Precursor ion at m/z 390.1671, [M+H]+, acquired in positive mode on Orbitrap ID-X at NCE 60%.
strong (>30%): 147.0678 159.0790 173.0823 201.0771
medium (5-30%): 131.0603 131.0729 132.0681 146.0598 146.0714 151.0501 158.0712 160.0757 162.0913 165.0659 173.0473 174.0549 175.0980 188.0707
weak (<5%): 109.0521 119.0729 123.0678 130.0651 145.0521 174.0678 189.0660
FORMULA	C20H19N7O2
SMILES	c1cc(-n2nnc(C(=O)NCc3ccnc(-n4ccnc4)c3)c2C)ccc1OC
